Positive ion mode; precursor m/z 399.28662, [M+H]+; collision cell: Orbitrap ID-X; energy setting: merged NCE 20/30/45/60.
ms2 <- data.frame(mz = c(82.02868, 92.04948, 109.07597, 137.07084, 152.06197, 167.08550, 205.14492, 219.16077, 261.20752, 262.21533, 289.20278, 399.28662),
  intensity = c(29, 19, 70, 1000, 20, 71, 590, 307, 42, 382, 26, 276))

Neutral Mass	398.2794
Formula	C22H34N6O
Precursor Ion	C22H35N6O+
Fragments	261.20752 C15H25N4+, 219.16077 C12H19N4+, 205.14492 C11H17N4+, 137.07084 C7H9N2O+, 109.07597 C6H9N2+
Groups	amide, piperidine, pyrazole, pyrimidine
Smiles	CCc1nn(C)cc1C(=O)N(Cc1cc(C)nc(N2CCCCC2)n1)CC(C)C
